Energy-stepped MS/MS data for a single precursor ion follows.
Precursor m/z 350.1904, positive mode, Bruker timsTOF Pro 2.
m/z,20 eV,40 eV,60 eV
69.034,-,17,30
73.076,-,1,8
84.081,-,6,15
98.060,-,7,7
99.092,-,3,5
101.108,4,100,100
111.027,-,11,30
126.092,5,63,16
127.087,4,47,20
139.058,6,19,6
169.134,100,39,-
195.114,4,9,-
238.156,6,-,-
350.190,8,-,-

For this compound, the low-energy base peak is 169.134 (C9H17N2O+) and the high-energy base peak is 101.108 (C5H13N2+).
adduct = [M+H]+
fragments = 169.134 C9H17N2O+; 139.058 C8H11S+; 127.087 C6H11N2O+; 126.092 C7H12NO+; 111.027 C6H7S+; 101.108 C5H13N2+; 84.081 C5H10N+; 69.034 C4H5O+
formula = C18H27N3O2S
smiles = Cc1ccc(CC(C)NC(=O)N2CCCN(C(=O)C3CC3)CC2)s1
name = 4-cyclopropanecarbonyl-N-[1-(5-methylthiophen-2-yl)propan-2-yl]-1,4-diazepane-1-carboxamide
